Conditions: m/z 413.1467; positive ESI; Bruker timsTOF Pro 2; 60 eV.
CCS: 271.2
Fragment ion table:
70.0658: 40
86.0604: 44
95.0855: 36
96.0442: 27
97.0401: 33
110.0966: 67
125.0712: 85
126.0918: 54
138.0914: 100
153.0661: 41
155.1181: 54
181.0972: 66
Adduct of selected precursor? [M+H]+. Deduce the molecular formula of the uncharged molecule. C15H23F3N4O4S. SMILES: C1CC(N2CCCC2=O)CN1C(=O)NC1CCN(S(=O)(=O)C(F)(F)F)CC1.
